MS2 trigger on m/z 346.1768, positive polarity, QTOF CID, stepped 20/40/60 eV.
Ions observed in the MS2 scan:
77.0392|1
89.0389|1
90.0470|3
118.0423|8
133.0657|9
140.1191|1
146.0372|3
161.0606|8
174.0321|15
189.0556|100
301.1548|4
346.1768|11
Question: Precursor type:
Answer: [M+H]+
Question: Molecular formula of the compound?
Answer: C18H23N3O4
Question: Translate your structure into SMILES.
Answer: COc1ccc2oc(C)c(C(=O)N3CCN(C(C)C(N)=O)CC3)c2c1
